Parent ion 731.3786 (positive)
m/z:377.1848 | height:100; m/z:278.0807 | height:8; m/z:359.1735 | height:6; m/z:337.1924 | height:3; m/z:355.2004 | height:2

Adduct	[2M+Na]+
Formula	C21H26N2O3
Groups	amide, alcohol, benzene ring
Name	3-benzamido-N-ethyl-N-(2-hydroxy-2-methylpropyl)-4-methylbenzamide
Smiles	c1ccc(C(=O)Nc2cc(C(=O)N(CC)CC(C)(C)O)ccc2C)cc1
Instrument	Bruker timsTOF Pro 2
Collision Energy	20/40/60 eV combined
Ccs	270.4
